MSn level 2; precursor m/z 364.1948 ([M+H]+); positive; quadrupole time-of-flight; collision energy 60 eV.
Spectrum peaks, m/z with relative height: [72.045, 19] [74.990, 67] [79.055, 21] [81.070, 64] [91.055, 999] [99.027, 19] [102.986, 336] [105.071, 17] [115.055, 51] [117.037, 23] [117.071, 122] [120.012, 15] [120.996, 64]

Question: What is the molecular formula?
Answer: C20H29NO3S
Question: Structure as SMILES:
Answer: O=C(CCS(=O)(=O)C1CCCC1)NC1CCC(c2ccccc2)CC1
